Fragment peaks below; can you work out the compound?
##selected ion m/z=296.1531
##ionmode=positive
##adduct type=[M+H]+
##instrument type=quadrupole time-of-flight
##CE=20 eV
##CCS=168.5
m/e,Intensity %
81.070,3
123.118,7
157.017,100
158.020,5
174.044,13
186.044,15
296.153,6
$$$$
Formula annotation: C15H22ClN3O. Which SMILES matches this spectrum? Cc1c(Cl)c(C(=O)N2CC3(CCC3)C2C(C)C)nn1C.
